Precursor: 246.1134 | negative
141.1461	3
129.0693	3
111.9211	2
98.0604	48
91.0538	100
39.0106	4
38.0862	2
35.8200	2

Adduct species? [M-H]-. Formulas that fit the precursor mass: C12H19F2NS (+0.2 ppm), C14H17NO3 (-0.7 ppm), C11H18FNO4 (-5.3 ppm), C12H16F3NO (+9.2 ppm); 9 CHNOPSFCl formulas within 10 ppm. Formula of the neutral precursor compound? C14H17NO3. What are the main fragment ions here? 98.0604 C5H8NO-, 91.0538 C7H7-, 39.0106 C2HN-. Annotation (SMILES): c1(C(=O)O)cccc(CCNC(=O)C2CC2C)c1. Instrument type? Bruker timsTOF Pro 2. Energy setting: 40 eV. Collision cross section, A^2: 167.0.
